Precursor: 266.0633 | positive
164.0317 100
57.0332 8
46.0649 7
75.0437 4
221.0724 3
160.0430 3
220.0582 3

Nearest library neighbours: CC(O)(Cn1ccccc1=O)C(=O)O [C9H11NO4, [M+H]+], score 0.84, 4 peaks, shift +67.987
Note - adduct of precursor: [M+H]+
Deduce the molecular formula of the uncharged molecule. C10H10F3NO4
Write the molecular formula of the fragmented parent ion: C10H11F3NO4+
Product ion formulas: 164.0317 C6H5F3NO+, 75.0437 C3H7O2+, 57.0332 C3H5O+
Structural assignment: CC(O)(Cn1cc(C(F)(F)F)ccc1=O)C(=O)O
MS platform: Orbitrap ID-X
Collision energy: NCE 60
